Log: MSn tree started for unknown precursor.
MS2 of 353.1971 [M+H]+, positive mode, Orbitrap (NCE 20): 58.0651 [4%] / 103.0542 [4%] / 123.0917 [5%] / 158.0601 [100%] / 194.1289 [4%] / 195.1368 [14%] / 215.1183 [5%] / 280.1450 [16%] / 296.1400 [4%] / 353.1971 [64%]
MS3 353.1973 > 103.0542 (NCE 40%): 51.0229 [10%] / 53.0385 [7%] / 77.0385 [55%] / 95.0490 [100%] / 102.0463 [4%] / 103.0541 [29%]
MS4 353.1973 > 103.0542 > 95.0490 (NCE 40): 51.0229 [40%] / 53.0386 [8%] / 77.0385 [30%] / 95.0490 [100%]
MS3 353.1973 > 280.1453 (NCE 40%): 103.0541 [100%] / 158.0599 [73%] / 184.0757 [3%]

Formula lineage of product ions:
C20H25N4O2+ -(C3H7NO)-> C17H18N3O+
{"formula": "C20H24N4O2", "smiles": "Cc1nn(Cc2ncc(-c3ccccc3)o2)c(C)c1C1COCCN1C", "name": "3-{3,5-dimethyl-1-[(5-phenyl-1,3-oxazol-2-yl)methyl]-1H-pyrazol-4-yl}-4-methylmorpholine"}
